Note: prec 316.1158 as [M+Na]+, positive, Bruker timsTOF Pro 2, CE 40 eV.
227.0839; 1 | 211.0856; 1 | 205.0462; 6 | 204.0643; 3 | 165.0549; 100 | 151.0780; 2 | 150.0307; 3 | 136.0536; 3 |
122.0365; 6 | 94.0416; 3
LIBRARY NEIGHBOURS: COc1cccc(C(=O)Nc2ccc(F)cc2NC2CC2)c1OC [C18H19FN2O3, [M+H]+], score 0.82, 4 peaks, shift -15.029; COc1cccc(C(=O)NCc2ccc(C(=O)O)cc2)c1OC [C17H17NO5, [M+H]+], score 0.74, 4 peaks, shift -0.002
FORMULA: C15H19NO5
PRECURSOR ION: C15H19NNaO5+
SMILES: COc1ccc(C(=O)NC2(C(=O)O)CCCC2)c(OC)c1
